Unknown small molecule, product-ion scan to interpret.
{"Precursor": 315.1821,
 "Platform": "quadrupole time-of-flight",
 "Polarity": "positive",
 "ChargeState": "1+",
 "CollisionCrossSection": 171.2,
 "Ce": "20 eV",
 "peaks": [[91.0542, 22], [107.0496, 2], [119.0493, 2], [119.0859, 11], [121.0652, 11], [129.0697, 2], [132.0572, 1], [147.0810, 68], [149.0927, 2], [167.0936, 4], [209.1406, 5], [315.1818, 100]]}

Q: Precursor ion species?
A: [M+H]+
Q: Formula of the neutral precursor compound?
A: C17H22N4O2
Q: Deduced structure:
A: COC1CN(Cc2ccccc2OC2CC2)CC1c1c[nH]nn1
